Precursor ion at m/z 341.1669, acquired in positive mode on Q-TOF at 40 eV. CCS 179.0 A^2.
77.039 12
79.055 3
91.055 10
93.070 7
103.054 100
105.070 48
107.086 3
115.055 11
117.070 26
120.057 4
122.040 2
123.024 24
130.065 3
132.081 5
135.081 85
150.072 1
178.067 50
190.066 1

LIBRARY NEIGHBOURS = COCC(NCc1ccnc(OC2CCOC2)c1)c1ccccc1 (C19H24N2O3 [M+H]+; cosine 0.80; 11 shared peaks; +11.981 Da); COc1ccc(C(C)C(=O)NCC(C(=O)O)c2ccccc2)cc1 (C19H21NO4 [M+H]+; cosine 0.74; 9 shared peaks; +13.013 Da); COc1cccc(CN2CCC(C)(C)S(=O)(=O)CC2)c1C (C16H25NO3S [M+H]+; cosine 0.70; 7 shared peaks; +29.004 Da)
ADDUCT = [M+H]+
FORMULA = C20H21FN2O2
FRAGMENTS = 178.067 C10H9FNO+; 135.081 C9H11O+; 103.054 C8H7+
DIAGNOSTIC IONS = 91.055 = benzyl/tropylium; 77.039 = phenyl
RDBE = 11
SMILES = COCC(NCCc1coc(-c2ccc(F)cc2)n1)c1ccccc1
